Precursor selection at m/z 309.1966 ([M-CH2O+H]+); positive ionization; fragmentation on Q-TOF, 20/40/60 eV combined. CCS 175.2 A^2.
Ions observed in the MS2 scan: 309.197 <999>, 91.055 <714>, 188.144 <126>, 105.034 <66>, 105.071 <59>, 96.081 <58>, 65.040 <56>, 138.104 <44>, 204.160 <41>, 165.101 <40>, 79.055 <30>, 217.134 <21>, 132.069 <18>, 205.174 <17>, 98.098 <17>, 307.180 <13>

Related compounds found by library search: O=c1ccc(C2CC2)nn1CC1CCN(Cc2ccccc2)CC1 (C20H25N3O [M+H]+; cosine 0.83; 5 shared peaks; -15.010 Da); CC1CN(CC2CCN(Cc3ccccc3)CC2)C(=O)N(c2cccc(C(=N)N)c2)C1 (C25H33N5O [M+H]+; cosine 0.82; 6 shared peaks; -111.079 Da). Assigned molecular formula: C21H26N2O2. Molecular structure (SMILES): Cc1ccc(C(=O)NCC2CCN(Cc3ccccc3)CC2)cc1O.
